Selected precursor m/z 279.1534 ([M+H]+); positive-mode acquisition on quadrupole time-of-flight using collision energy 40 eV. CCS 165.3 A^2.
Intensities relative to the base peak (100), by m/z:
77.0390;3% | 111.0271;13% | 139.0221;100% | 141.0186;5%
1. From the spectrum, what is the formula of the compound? C15H22N2OS
2. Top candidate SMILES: Cc1cc(C(=O)NCC2CCN(C3CC3)C2)c(C)s1
